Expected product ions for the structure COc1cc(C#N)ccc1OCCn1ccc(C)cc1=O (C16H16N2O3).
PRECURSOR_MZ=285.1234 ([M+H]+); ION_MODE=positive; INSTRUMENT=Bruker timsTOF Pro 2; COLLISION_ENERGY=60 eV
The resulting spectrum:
80.0501	999
92.0499	607
136.0762	120
91.0549	98
109.0526	98
65.0392	87
146.0240	79
117.0577	73
Ion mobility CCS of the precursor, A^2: 169.3
